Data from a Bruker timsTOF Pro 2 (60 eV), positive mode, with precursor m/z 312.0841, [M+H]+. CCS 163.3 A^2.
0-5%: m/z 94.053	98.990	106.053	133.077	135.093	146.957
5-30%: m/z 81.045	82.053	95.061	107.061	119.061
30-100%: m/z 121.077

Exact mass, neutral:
311.0762
Give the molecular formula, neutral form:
C13H17N3O2S2
Fragment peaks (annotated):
135.093 C8H11N2+, 121.077 C7H9N2+, 119.061 C7H7N2+, 107.061 C6H7N2+, 106.053 C6H6N2+, 95.061 C5H7N2+, 82.053 C4H6N2+, 81.045 C4H5N2+
Inferred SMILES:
CN(CC1CCc2nccn2C1)S(=O)(=O)c1cccs1
